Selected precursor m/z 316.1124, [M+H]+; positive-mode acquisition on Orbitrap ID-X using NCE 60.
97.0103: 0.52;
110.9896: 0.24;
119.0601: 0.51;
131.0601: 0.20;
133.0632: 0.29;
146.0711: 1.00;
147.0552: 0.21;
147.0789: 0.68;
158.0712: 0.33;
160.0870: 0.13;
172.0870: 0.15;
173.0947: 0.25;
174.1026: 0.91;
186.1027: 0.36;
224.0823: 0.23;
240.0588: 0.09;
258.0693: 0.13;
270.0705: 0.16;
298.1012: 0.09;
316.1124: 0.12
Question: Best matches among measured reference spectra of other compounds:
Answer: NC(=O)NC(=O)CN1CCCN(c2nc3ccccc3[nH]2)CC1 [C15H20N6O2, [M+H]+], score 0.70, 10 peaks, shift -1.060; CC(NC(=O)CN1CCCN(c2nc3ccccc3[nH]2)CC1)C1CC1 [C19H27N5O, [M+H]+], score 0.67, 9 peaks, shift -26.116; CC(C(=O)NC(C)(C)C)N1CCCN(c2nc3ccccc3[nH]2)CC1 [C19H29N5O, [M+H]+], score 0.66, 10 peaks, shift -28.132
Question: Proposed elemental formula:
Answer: C16H17N3O2S
Question: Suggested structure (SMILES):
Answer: c1(NCCCO)nc2ccccc2n1CC(=O)c1cccs1
Question: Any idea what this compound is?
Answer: 2-{2-[(3-hydroxypropyl)amino]-1H-benzimidazol-1-yl}-1-(2-thienyl)ethanone
